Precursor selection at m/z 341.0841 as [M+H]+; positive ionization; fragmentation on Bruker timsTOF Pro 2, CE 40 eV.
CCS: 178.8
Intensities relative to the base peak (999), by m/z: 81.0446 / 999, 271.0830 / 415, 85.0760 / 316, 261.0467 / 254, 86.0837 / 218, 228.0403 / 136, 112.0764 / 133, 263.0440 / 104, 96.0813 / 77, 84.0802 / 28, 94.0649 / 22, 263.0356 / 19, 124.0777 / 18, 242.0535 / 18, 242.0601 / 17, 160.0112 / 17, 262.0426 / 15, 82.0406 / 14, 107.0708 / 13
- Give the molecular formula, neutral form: C14H17ClN4O2S
- SMILES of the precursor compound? O=S(=O)(c1cccc(Cl)c1)N1CCN(Cc2cnc[nH]2)CC1
